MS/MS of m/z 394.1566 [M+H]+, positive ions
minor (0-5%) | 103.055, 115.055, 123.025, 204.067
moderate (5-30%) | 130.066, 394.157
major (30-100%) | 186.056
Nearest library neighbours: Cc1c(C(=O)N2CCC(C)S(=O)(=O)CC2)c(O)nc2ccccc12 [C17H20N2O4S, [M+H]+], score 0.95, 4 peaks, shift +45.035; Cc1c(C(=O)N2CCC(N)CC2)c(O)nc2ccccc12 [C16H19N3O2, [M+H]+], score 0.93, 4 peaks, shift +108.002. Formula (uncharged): C22H20FN3O3. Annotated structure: Cc1c(C(=O)N2CCN(C(=O)c3ccc(F)cc3)CC2)c(O)nc2ccccc12. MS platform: Bruker timsTOF Pro 2. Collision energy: stepped 20/40/60 eV. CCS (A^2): 189.0.
